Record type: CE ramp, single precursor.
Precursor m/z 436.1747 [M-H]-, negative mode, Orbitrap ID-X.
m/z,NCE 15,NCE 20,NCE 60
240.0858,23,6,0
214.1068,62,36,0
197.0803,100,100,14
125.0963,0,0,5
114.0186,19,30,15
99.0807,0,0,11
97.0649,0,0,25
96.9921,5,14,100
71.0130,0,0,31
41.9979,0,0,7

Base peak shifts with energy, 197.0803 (C10H13O4-) first, then 96.9921 (C4HO3-) at the top of the ramp.
Peak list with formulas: 240.0858 C11H14NO5-, 214.1068 C10H16NO4-, 197.0803 C10H13O4-, 114.0186 C4H4NO3-, 99.0807 C6H11O-, 97.0649 C6H9O-, 96.9921 C4HO3-, 71.0130 C3H3O2-. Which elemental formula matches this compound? C25H27NO6. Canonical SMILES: c1ccc2c(c1)-c1ccccc1C2COC(=O)NC(CC(=O)OC1CCCCC1)C(=O)O. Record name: Fmoc-Asp(OcHex)-OH.
